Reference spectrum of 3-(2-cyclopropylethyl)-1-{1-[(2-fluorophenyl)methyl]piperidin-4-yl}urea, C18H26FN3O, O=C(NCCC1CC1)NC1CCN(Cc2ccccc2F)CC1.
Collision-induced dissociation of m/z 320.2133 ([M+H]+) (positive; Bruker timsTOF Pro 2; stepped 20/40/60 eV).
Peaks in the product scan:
# major (> 30 %)
109.046 [C7H6F+] 320.214 [C18H27FN3O+]
# moderate (5–30 %)
83.030 192.119 [C12H15FN+] 209.145 [C12H18FN2+] 235.125 [C13H16FN2O+]
CCS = 178.4
